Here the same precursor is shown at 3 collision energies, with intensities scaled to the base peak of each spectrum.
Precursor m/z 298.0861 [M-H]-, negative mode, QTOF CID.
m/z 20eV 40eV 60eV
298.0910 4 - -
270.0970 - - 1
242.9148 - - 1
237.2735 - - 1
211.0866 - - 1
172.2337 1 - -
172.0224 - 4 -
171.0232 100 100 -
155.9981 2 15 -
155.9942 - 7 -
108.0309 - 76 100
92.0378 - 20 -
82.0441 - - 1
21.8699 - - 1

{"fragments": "171.0232 C6H7N2O2S-, 155.9981 C5H4N2O2S-, 92.0378 C5H4N2-", "formula": "C12H17N3O4S", "smiles": "CS(=O)(=O)c1ccc(NC(=O)NCC2CCCO2)cn1"}
